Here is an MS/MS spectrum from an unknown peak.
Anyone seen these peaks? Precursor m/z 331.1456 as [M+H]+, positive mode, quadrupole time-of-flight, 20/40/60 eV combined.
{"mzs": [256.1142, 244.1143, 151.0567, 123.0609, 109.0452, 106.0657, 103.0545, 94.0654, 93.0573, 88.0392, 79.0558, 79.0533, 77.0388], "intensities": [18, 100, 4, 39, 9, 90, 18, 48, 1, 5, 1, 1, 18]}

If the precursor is [M+H]+, then M = 331.1456 - 1.0073 = 330.1383 Da.
Accurate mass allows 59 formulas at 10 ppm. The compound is C18H19FN2O3 (+1.1 ppm, 10 rings plus double bonds).
Main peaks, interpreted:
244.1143 C15H15FNO+, loss of C3H5NO2
123.0609 C8H8F+, loss of C10H12N2O3
106.0657 C7H8N+, loss of C11H12FNO3
103.0545 C8H7+, loss of C10H13FN2O3
94.0654 C6H8N+, loss of C12H12FNO3
Substructures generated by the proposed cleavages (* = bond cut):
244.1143 *c1ccc(NC(=O)CCc2cccc(F)c2)cc1
123.0609 *CCc1cccc(F)c1
103.0545 *CCc1cccc(*)c1
94.0654 *Nc1ccc(*)cc1
Here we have methyl N-({4-[3-(3-fluorophenyl)propanamido]phenyl}methyl)carbamate, C18H19FN2O3, whose SMILES is COC(=O)NCc1ccc(NC(=O)CCc2cccc(F)c2)cc1.
